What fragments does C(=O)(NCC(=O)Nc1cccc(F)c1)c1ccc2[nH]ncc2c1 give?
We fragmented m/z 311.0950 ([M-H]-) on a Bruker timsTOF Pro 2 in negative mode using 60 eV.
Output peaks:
110.0418 100
90.0356 36
142.0409 23
117.0463 14
116.0384 6
145.0392 3
155.0481 3
156.0549 3
CCS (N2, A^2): 176.9
